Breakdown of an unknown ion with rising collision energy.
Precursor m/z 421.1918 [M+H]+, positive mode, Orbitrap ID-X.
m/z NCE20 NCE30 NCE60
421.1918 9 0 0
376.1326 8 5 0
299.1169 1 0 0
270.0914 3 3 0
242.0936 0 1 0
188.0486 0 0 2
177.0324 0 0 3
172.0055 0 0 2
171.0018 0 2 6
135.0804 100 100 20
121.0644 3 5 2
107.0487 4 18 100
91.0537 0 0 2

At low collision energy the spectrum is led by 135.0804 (C9H11O+); at high energy, 107.0487 (C7H7O+) takes over.
Fragments: 135.0804 C9H11O+, 107.0487 C7H7O+
Formula: C20H28N4O4S
Smiles: CCOc1ccc(CNC(=O)C2CCN(S(=O)(=O)c3cn(CC)cn3)CC2)cc1
Name: N-[(4-ETHOXYPHENYL)METHYL]-1-[(1-ETHYL-1H-IMIDAZOL-4-YL)SULFONYL]PIPERIDINE-4-CARBOXAMIDE
